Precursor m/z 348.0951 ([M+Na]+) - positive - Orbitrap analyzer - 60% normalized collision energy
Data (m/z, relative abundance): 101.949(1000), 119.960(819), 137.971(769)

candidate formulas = C17H15N3O4 (-1.2 ppm), C10H20F4NO4P (-2.2 ppm), C11H20ClF4NO3 (-2.8 ppm), C10H12F5N7 (-4.8 ppm); 29 CHNOPSFCl formulas within 5 ppm
formula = C17H15N3O4
